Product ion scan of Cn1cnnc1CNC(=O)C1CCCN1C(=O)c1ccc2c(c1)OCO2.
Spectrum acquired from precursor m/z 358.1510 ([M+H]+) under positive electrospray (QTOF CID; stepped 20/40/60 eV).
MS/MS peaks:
121.029:15[C7H5O2+] 149.024:100[C8H5O3+] 218.082:20[C12H12NO3+] 246.076:17[C13H12NO4+] 340.141:4[C17H18N5O3+] 358.152:12[C17H20N5O4+]
Collision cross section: 184.4
